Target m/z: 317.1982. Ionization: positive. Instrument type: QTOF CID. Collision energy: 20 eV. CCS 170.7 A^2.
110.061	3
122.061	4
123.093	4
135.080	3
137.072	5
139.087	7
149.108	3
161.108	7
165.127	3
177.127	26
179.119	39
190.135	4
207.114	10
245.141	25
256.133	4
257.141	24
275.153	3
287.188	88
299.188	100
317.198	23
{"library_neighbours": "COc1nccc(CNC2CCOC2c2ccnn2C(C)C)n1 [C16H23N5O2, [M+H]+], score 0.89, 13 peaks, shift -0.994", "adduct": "[M+H]+", "formula": "C17H24N4O2", "fragments": "299.188 C17H23N4O+, 287.188 C16H23N4O+, 179.119 C10H15N2O+", "groups": "methoxy; secondary amine; pyridine; pyrazole", "smiles": "COc1cccc(CNC2CCOC2c2ccnn2C(C)C)n1"}
